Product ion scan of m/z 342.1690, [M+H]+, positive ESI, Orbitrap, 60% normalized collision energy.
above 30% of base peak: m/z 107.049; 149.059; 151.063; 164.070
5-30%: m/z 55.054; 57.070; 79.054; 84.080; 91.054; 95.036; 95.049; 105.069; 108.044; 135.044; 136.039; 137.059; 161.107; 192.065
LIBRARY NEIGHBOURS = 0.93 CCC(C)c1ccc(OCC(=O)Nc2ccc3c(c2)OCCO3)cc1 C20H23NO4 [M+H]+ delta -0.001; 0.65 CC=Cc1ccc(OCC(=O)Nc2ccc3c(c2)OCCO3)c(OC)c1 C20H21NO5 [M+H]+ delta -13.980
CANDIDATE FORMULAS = C14H24N5O3P (+0.1 ppm), C14H32NO2PS2 (+1.5 ppm), C20H23NO4 (-2.9 ppm), C14H28ClNO6 (+3.5 ppm), C13H23N7O2S (-4.9 ppm); 21 CHNOPSFCl formulas within 5 ppm
FORMULA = C20H23NO4
FRAGMENTS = 164.070 C9H10NO2+; 149.059 C9H9O2+; 107.049 C7H7O+
DIAGNOSTIC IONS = 91.054 = benzyl/tropylium, 57.070 = butyl cation
SMILES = c1cccc(C(CC)C(=O)NCCC(O)c2ccc3c(c2)OCO3)c1
